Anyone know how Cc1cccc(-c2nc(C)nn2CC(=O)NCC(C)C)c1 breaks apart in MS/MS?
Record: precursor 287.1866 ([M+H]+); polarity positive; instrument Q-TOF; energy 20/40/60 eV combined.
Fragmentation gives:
[287.187,100] [C16H23N4O+];
[174.103,70] [C10H12N3+];
[118.066,9];
[91.055,5] [C7H7+];
[133.077,4];
[116.050,3];
[145.078,3];
[117.058,3];
[106.066,2]
CCS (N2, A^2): 176.2
